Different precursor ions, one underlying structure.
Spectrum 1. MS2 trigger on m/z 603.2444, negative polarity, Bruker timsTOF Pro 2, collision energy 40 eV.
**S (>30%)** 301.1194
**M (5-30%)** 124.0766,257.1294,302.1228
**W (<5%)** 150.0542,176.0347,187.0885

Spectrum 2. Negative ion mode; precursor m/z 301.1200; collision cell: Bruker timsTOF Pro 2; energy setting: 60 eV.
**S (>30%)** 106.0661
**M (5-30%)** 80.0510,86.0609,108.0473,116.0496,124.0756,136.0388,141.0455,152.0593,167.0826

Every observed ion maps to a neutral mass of 302.1258 from 603.2444 as [2M-H]-, 302.1273 from 301.1200 as [M-H]-.
Assigned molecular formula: C16H18N2O4. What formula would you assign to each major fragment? from the [2M-H]- precursor, 301.1194 C16H17N2O4-, 257.1294 C15H17N2O2-, 124.0766 C7H10NO-. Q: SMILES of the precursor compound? Cc1ccc(C(=O)O)cc1NC(=O)c1nc(C(C)C)oc1C. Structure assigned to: 4-methyl-3-[5-methyl-2-(propan-2-yl)-1,3-oxazole-4-amido]benzoic acid.
